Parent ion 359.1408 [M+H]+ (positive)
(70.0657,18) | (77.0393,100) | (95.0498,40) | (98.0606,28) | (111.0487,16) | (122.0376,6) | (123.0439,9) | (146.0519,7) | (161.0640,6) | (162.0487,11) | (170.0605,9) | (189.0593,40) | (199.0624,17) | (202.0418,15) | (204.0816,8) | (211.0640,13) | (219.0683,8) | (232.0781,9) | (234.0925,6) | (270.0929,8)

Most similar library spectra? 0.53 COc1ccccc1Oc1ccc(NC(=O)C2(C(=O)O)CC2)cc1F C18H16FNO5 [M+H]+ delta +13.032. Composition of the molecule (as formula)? C19H19FN2O4. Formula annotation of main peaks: 189.0593 C11H8FNO+; 98.0606 C5H8NO+; 70.0657 C4H8N+. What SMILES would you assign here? COc1ccccc1Oc1ccc(NC(=O)C2CCC(=O)NC2)cc1F. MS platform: Bruker timsTOF Pro 2. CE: 60 eV. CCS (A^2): 194.8.
